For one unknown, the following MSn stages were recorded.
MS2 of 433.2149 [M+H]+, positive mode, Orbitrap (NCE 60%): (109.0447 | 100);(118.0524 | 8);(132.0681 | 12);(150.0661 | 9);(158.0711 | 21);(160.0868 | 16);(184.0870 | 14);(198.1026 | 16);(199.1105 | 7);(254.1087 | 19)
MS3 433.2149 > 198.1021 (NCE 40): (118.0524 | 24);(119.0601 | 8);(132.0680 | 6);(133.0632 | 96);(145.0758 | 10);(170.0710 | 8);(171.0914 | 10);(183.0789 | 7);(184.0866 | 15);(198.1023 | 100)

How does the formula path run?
C24H26FN6O+ -(C12H14FN3O)-> C12H12N3+
Q: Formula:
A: C24H25FN6O
Q: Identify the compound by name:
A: Mizolastine
Q: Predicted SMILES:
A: c1cc(Cn2c(N3CCC(N(C)c4nccc(=O)[nH]4)CC3)nc3ccccc32)ccc1F
